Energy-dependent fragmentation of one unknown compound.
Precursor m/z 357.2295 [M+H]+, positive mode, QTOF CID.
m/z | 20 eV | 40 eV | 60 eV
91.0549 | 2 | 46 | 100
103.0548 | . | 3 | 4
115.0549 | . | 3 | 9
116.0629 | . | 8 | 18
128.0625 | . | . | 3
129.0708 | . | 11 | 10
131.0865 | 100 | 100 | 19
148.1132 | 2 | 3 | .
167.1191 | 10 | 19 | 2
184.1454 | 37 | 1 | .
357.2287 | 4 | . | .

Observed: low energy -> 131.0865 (C10H11+) base peak; high energy -> 91.0549 (C7H7+) base peak.
1. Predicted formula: C20H28N4O2
2. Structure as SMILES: CC(C)(C)c1nc(C(C)(C)NC(=O)NC(c2ccccc2)C2CC2)no1
